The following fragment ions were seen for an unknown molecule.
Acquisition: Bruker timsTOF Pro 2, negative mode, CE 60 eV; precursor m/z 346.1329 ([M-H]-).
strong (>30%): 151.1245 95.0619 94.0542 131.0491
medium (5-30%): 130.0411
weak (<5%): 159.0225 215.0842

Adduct [M-H]- -> M = 346.1329 + 1.0073 = 347.1402 Da
Taking C16H21N5O2S from the 63 candidates at 10 ppm (-4.1 ppm error, RDBE 9).
Key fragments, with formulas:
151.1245 C9H15N2-, loss of C7H5N3O2S
130.0411 C7H4N3-, loss of C9H16N2O2S
95.0619 C5H7N2-, loss of C11H13N3O2S
94.0542 C5H6N2-, loss of C11H14N3O2S
Observed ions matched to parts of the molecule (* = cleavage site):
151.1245 *c1c(C)nn(C(C)(C)C)c1C
130.0411 *Nc1cccc2[nH]cnc12
95.0619 *c1c(C)nn(*)c1C
94.0542 *c1c(C)nn(*)c1C
Compound: Cc1nn(C(C)(C)C)c(C)c1S(=O)(=O)Nc1cccc2[nH]cnc12; Formula: C16H21N5O2S
